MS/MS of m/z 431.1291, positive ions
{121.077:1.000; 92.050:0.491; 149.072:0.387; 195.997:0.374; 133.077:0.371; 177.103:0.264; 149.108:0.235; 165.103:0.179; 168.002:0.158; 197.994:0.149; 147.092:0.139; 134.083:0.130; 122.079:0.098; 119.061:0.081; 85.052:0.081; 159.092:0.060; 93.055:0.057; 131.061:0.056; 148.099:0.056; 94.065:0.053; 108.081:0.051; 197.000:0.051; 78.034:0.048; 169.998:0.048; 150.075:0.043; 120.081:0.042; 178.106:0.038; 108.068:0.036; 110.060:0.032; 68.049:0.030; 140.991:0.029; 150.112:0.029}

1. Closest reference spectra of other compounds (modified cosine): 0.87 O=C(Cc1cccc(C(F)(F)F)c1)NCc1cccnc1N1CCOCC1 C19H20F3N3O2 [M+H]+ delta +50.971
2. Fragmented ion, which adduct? [M+H]+
3. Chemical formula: C21H20ClFN4O3
4. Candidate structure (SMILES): Cc1onc(-c2c(F)cccc2Cl)c1C(=O)NCc1cccnc1N1CCOCC1
5. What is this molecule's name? 3-(2-chloro-6-fluorophenyl)-5-methyl-N-{[2-(morpholin-4-yl)pyridin-3-yl]methyl}-1,2-oxazole-4-carboxamide
6. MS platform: Bruker timsTOF Pro 2
7. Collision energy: 60 eV
8. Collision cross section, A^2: 198.9
